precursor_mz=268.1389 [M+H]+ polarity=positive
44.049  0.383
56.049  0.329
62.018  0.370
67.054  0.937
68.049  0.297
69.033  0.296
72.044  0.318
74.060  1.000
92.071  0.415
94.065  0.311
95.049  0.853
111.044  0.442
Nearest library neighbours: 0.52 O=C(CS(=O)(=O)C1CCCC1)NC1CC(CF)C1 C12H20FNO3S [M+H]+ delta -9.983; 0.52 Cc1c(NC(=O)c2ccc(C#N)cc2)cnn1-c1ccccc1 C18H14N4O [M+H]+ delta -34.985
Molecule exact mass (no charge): 267.1318
Formulas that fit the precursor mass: C10H21NO7 (-0.7 ppm), C11H20ClF2N3 (+0.9 ppm), C9H16F3N5O (+3.5 ppm), C11H22FNO3S (+4.4 ppm), C9H19F2N5S (-4.9 ppm); 6 CHNOPSFCl formulas within 5 ppm
Formula: C10H21NO7
What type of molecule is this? Organic oxygen compounds > Organooxygen compounds > Alcohols and polyols
Molecular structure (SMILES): OCC(CO)NC1CC(O)(CO)C(O)C(O)C1O
State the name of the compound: voglibose
Instrument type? Orbitrap ID-X
Which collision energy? 60% (normalized)
